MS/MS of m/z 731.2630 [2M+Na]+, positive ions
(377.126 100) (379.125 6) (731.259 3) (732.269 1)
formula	C15H22N4O4S
instrument	Bruker timsTOF Pro 2
collision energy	20 eV
ccs	261.4
